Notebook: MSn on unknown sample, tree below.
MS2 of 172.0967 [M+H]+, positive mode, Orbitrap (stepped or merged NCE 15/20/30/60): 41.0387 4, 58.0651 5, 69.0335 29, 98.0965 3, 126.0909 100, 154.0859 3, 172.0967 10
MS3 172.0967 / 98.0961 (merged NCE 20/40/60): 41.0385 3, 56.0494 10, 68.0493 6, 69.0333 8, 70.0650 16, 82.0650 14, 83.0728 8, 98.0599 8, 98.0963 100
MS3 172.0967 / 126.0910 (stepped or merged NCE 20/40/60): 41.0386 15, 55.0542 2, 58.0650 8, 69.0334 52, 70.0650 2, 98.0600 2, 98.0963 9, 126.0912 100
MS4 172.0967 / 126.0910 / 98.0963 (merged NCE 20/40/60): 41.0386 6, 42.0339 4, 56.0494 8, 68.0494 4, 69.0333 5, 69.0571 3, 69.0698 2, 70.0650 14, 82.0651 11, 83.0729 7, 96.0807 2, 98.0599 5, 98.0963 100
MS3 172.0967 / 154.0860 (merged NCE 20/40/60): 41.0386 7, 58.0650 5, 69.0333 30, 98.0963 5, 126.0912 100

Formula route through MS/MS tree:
C8H14NO3+, minus C2H2O3 gives C6H12N+
C8H14NO3+, minus CH2O2 gives C7H12NO+, minus CO gives C6H12N+
C8H14NO3+, minus H2O gives C8H12NO2+
- Molecular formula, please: C8H13NO3
- Any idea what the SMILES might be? CCC(C(=O)O)N1CCCC1=O
